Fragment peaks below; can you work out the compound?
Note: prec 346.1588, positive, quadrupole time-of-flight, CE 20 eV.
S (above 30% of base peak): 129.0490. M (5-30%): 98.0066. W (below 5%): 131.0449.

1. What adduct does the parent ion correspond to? [M+H]+
2. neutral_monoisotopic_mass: 345.1511
3. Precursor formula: C18H24N3O2S+
4. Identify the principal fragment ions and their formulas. 129.0490 C5H9N2S+; 98.0066 C4H4NS+
5. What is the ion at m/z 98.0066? C4H4NS+
6. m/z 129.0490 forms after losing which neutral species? C13H15NO2
7. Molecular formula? C18H23N3O2S
8. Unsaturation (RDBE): 9
9. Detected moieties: methoxy; urea; benzene ring; thiazole
10. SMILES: COc1ccc2c(c1)CCCC2CNC(=O)N(C)Cc1cscn1
